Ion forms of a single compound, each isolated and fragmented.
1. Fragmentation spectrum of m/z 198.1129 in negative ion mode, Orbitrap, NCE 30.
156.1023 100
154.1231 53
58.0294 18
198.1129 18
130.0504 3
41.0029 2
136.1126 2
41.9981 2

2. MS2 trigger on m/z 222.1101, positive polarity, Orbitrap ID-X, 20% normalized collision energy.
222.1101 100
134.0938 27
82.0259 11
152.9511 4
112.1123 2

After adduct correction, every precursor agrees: 199.1202 from 198.1129 as [M-H]-; 199.1209 from 222.1101 as [M+Na]+.
{"formula": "C10H17NO3", "fragments": "from the [M-H]- precursor, 156.1023 C8H14NO2-, 154.1231 C9H16NO-, 130.0504 C5H8NO3-, 58.0294 C2H4NO-", "smiles": "N(C(C)=O)C1(C(=O)O)CCC(C)CC1"}
